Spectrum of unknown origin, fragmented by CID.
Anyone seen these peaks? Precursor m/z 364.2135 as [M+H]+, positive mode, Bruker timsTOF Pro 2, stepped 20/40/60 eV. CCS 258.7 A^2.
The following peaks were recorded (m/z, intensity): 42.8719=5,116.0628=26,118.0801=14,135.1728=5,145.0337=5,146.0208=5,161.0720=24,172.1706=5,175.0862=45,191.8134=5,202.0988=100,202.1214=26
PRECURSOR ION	C21H26N5O+
FORMULA	C21H25N5O
RDBE	12
GROUPS	tertiary amine, aniline nitrogen, benzene ring, pyridine, piperazine, pyrazole
SMILES	Cc1nn(C)c(Oc2cccnc2)c1CN1CCN(c2ccccc2)CC1
